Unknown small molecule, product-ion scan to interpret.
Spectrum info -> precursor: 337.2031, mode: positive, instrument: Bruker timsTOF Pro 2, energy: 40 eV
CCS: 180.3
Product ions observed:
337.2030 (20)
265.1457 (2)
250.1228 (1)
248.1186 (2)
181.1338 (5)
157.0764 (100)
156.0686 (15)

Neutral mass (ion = [M+H]+): 337.2031 - 1.0073 = 336.1958 Da.
Mass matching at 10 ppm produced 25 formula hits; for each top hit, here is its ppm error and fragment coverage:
C17H25FN4O2 -1.0 ppm, 96%
C20H24N4O +2.4 ppm, 100%
C18H29N2O2P -2.5 ppm, 96%
C13H21FN10 +7.0 ppm, 95%
C17H28N4OS -7.6 ppm, 96%
Formula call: C20H24N4O | +2.4 ppm | RDBE 11
Which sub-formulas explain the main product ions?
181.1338 C10H17N2O+, loss of C10H8N2
157.0764 C10H9N2+, loss of C10H16N2O
156.0686 C10H8N2+, loss of C10H17N2O
Result: N-{[(2S,3R)-2-(1,3,5-trimethyl-1H-pyrazol-4-yl)oxolan-3-yl]methyl}quinolin-4-amine | C20H24N4O | Cc1nn(C)c(C)c1C1OCCC1CNc1ccnc2ccccc12
